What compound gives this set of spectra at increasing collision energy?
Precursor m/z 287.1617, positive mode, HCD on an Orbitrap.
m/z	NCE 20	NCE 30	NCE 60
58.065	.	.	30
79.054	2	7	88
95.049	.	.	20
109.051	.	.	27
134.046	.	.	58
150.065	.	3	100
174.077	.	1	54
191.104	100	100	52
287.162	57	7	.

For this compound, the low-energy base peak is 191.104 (C8H11N6+) and the high-energy base peak is 150.065 (C5H6N6+).
Question: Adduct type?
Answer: [M+H]+
Question: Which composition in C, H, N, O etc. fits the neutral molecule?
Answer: C14H18N6O
Question: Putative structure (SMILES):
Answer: Nc1nc(NC2CC2)c2ncn(C3C=CC(CO)C3)c2n1
Question: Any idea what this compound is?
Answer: abacavir
